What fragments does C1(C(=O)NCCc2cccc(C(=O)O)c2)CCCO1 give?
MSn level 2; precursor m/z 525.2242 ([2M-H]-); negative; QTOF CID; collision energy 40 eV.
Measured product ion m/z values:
mz,intensity,formula
176.0697,6,
190.0866,3,C11H12NO2-
200.1070,5,C13H14NO-
218.1182,8,C13H16NO2-
262.1082,100,C14H16NO4-
